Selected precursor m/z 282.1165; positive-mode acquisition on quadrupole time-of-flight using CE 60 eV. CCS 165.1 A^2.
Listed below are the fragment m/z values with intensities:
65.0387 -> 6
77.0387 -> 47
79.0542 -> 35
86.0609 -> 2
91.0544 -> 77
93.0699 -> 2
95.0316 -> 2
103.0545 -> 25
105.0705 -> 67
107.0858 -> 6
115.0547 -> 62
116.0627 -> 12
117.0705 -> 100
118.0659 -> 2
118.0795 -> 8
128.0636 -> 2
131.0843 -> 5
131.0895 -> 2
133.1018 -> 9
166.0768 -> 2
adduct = [M+H-H2O]+
precursor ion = C14H20NO3S+
fragments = 117.0705 C9H9+, 115.0547 C9H7+, 77.0387 C6H5+
formula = C14H21NO4S
rdbe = 5
smiles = Cc1cc(C)c(C)c(S(=O)(=O)NCCCC(=O)O)c1C
name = 4-(2,3,5,6-tetramethylbenzenesulfonamido)butanoic acid
